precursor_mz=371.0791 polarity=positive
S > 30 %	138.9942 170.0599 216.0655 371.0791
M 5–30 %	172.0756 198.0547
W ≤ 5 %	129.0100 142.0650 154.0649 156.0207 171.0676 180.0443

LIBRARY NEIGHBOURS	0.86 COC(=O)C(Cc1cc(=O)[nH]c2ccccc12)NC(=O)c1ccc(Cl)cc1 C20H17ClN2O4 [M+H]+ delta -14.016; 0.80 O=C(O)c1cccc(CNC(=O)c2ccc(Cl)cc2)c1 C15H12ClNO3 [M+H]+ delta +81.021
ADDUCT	[M+H]+
CANDIDATE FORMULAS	C19H15ClN2O4 (-0.6 ppm), C15H16F2N4OS2 (-4.2 ppm), C13H19FO9S (-4.2 ppm); 80 CHNOPSFCl formulas within 5 ppm
FORMULA	C19H15ClN2O4
RDBE	13
SMILES	O=C(NC(Cc1cc(=O)[nH]c2ccccc12)C(=O)O)c1ccccc1Cl
INSTRUMENT	Orbitrap ID-X
COLLISION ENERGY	stepped or merged NCE 20/30/60
